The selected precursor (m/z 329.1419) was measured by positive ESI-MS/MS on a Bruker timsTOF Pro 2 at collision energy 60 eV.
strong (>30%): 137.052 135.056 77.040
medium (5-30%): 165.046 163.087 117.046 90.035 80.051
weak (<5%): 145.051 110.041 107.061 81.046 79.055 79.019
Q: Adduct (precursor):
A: [M+H]+
Q: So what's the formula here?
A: C17H17FN4O2
Q: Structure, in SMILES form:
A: CCn1nc(C2CC2)cc1C(=O)N1CC(=O)Nc2c(F)cccc21
